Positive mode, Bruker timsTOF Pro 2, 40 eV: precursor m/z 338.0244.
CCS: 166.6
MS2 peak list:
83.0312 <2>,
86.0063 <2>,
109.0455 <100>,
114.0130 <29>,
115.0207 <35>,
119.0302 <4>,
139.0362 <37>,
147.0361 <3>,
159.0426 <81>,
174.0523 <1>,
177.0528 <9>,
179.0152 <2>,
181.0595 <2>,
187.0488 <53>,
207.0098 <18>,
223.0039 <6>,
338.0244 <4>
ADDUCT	[M+H]+
NEUTRAL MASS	337.0167
PRECURSOR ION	C11H11F3N3O2S2+
FRAGMENTS	223.0039 C8H6F3O2S+; 159.0426 C8H6F3+; 115.0207 C5H7OS+
FORMULA	C11H10F3N3O2S2
RDBE	7
GROUPS	aniline nitrogen, sulfonamide, benzene ring, trifluoromethyl
SMILES	CN(c1nncs1)S(=O)(=O)c1ccc(CC(F)(F)F)cc1
